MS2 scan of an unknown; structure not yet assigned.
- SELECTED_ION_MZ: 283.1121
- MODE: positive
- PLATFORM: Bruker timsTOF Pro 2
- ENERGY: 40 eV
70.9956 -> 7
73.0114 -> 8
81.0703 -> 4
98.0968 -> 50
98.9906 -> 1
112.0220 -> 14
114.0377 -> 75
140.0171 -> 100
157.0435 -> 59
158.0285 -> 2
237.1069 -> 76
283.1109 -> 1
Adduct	[M+H]+
Formula	C13H18N2O3S
Smiles	Cc1nc(C)c(C(=O)NC2(C(=O)O)CCCCC2)s1
